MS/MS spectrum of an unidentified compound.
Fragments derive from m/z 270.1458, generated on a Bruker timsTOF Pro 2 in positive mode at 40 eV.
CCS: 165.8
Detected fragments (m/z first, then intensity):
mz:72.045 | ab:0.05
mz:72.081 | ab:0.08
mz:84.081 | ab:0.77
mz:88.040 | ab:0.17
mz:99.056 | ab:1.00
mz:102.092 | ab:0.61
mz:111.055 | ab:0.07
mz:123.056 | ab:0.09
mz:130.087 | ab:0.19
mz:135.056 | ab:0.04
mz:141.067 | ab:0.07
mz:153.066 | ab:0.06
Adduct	[M+H]+
Neutral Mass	269.1376
Precursor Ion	C12H20N3O4+
Fragments	130.087 C6H12NO2+, 123.056 C6H7N2O+, 111.055 C5H7N2O+, 102.092 C5H12NO+, 99.056 C4H7N2O+, 88.040 C3H6NO2+, 84.081 C5H10N+, 72.081 C4H10N+
Formula	C12H19N3O4
Rdbe	5
Groups	carboxylic acid, amide, secondary amine
Smiles	CCCC(NCCC(=O)Nc1cc(C)on1)C(=O)O
